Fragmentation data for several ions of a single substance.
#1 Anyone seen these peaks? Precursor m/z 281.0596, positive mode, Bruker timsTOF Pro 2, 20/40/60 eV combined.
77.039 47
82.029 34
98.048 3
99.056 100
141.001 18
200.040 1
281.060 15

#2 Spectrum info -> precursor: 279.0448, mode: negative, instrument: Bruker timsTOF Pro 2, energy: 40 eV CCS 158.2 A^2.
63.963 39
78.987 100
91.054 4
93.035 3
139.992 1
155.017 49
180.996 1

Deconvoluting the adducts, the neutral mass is 280.0523 from 281.0596 as [M+H]+; 280.0521 from 279.0448 as [M-H]-.
Formula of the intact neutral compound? C12H12N2O4S
What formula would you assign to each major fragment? from the [M-H]- precursor, 155.017 C7H7O2S-, 78.987 CH3O2S-, 63.963 O2S-
Resolved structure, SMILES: Cc1cc(NC(=O)CS(=O)(=O)c2ccccc2)on1
Proposed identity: 2-(benzenesulfonyl)-N-(3-methyl-1,2-oxazol-5-yl)acetamide
